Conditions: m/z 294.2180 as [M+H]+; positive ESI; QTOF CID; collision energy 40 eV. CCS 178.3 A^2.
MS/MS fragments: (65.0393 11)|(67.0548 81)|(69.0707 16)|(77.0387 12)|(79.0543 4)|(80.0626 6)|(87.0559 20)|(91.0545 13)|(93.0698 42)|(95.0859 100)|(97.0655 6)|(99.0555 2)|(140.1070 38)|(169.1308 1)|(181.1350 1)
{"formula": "C16H27N3O2", "smiles": "O=C(NCCNC(=O)C1CCCC1)NC(C1CC1)C1CC1"}
